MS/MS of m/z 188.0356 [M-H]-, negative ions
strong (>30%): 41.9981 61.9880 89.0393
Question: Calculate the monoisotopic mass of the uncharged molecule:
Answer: 189.0426
Question: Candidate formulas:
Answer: C10H7NO3 (+1.5 ppm), C8H9F2NS (+2.6 ppm), C5H10F3NOS (-3.4 ppm), C7H8FNO4 (-4.5 ppm)
Question: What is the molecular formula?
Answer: C10H7NO3
Question: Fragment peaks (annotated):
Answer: 89.0393 C7H5-
Question: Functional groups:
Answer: carboxylic acid; benzene ring
Question: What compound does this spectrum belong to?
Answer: 3-(1,3-oxazol-5-yl)benzoic Acid
Question: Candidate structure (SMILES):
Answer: O=C(O)c1cccc(-c2cnco2)c1
Question: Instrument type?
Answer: Orbitrap ID-X
Question: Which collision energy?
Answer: 60% (normalized)
